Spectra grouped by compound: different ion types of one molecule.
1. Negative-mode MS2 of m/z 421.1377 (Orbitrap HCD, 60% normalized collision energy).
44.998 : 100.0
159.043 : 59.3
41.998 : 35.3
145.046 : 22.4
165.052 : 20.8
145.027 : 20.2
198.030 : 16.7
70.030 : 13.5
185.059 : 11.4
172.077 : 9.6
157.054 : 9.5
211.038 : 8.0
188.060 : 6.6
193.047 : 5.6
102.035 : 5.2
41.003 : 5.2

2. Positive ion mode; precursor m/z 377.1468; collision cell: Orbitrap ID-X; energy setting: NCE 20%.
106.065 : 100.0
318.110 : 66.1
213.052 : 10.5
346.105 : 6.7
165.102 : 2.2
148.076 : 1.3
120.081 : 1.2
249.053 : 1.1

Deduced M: 376.1395 from 421.1377 as [M+HCOO]-; 376.1395 from 377.1468 as [M+H]+.
Q: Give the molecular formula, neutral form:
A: C20H19F3N2O2
Q: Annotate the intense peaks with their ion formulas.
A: from the [M+H]+ precursor, 346.105 C19H15F3NO2+; 318.110 C18H15F3NO+; 213.052 C11H8F3O+; 106.065 C7H8N+
Q: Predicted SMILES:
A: CNC(=O)C(NC(=O)C1CC1c1ccc(C(F)(F)F)cc1)c1ccccc1
